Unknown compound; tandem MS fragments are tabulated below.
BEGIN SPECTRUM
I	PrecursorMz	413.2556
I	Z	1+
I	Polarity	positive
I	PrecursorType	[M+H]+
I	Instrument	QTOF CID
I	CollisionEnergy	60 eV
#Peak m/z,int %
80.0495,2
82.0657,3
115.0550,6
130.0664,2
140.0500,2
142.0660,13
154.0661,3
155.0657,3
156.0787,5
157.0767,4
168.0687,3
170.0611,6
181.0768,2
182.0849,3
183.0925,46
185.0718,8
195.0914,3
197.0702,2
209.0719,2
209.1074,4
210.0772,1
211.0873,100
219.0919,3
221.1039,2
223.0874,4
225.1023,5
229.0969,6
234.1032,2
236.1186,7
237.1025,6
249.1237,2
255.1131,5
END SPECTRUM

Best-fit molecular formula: C23H32N4O3. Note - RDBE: 10. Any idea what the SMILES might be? c12ccccc1c(C)c(C(=O)OCC)c(N1CCN(CC(=O)NC(C)CC)CC1)n2. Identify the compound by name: ethyl 2-(4-{[(butan-2-yl)carbamoyl]methyl}piperazin-1-yl)-4-methylquinoline-3-carboxylate.
